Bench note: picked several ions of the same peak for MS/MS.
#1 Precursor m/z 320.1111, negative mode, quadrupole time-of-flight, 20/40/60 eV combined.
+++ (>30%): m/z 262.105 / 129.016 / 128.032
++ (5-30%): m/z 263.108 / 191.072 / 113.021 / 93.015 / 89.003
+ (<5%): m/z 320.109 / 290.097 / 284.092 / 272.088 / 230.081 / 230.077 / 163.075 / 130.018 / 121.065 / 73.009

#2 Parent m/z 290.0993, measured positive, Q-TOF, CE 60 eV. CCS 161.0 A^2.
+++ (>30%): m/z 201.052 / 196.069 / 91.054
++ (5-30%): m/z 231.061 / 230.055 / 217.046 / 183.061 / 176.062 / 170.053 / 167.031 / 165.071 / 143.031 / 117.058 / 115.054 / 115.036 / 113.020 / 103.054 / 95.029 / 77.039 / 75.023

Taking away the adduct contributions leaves 321.1184 from 320.1111 as [M-H]-, 321.1182 from 290.0993 as [M+H-CH3OH]+.
Molecular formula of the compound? C17H17F2NO3. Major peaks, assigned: from the [M+H-CH3OH]+ precursor, 113.020 C6H3F2+, 103.054 C8H7+, 95.029 C6H4F+, 91.054 C7H7+, 77.039 C6H5+. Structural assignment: COCc1cccc(CNC(=O)COc2cc(F)cc(F)c2)c1.
